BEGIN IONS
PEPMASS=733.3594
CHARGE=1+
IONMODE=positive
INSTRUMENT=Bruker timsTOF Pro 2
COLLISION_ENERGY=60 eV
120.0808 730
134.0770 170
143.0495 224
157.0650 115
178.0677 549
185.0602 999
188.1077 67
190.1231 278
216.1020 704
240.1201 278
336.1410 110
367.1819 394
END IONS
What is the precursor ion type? [2M+H]+
Neutral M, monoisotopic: 366.1755
Deduce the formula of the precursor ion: C38H49F4N4O6+
What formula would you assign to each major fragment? 216.1020 C13H14NO2+, 185.0602 C12H9O2+, 120.0808 C8H10N+
Suggest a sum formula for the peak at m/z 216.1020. C13H14NO2+
Molecular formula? C19H24F2N2O3
Calculate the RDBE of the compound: 8
Substructures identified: amide; lactam; alcohol; benzene ring; piperidine
2D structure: C(=O)(C1CCC(=O)N(C)C1c1ccccc1)N1CCC(O)(C(F)F)CC1
Structure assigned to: 5-[4-(difluoromethyl)-4-hydroxypiperidine-1-carbonyl]-1-methyl-6-phenylpiperidin-2-one
